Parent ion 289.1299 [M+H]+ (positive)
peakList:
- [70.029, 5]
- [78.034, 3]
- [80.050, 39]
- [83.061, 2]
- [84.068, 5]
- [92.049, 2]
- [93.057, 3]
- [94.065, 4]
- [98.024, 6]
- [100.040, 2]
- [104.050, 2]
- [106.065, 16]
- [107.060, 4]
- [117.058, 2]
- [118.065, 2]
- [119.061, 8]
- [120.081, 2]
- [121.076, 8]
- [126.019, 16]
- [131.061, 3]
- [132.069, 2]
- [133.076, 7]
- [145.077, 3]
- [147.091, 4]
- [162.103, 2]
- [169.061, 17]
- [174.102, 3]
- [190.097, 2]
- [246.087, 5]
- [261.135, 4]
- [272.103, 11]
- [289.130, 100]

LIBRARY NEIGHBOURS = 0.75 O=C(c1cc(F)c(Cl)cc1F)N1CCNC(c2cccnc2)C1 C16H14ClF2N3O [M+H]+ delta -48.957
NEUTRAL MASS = 288.1222
CANDIDATE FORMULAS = C13H24Cl2F2 (+1.1 ppm), C14H16N4O3 (+1.3 ppm), C10H21FO8 (+2.0 ppm), C11H20ClF3N2O (+3.5 ppm), C11H22F2O4S (+6.7 ppm); 29 CHNOPSFCl formulas within 10 ppm
FORMULA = C14H16N4O3
FRAGMENTS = 272.103 C14H14N3O3+; 169.061 C7H9N2O3+; 133.076 C8H9N2+; 126.019 C5H4NO3+; 121.076 C7H9N2+; 119.061 C7H7N2+; 106.065 C7H8N+; 80.050 C5H6N+
SMILES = COc1cc(C(=O)N2CCNC(c3cccnc3)C2)on1
INSTRUMENT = Bruker timsTOF Pro 2
COLLISION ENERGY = stepped 20/40/60 eV
CCS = 168.2
